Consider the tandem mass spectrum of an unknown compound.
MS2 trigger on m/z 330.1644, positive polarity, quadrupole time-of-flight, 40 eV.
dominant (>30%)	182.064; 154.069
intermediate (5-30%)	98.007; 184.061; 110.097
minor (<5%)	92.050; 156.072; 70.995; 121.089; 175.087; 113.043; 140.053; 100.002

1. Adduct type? [M+H]+
2. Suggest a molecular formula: C18H23N3OS
3. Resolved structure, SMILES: C1CC1N(Cc1ccccn1)C(=O)c1sc(C(C)(C)C)nc1C
4. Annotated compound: 2-tert-butyl-N-cyclopropyl-4-methyl-N-[(pyridin-2-yl)methyl]-1,3-thiazole-5-carboxamide
